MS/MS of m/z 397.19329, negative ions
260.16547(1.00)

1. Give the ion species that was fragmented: [M-H]-
2. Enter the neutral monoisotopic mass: 398.2006
3. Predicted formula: C23H27FN2O3
4. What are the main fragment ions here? 260.16547 C16H22NO2-
5. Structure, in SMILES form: CCC(C(=O)NC1CCCC(OC(=O)Nc2ccc(F)cc2)C1)c1ccccc1
6. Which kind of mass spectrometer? Orbitrap ID-X
7. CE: 15% (normalized)
